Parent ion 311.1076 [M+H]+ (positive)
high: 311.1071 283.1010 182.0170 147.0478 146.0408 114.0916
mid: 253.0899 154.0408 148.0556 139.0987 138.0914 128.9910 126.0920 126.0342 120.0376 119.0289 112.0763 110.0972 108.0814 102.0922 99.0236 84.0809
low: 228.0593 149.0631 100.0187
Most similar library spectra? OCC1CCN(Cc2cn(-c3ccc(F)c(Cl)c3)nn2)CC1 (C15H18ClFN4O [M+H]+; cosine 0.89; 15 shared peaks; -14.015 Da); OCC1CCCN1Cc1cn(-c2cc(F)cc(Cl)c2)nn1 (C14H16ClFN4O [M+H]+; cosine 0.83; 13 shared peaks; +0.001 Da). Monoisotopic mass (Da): 310.0997. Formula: C14H16ClFN4O. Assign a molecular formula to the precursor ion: C14H17ClFN4O+. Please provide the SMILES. OCC1CCCN1Cc1cn(-c2ccc(F)c(Cl)c2)nn1. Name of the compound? [(2R)-1-{[1-(3-chloro-4-fluorophenyl)-1H-1,2,3-triazol-4-yl]methyl}pyrrolidin-2-yl]methanol. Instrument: Bruker timsTOF Pro 2. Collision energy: 20/40/60 eV combined. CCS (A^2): 174.1.
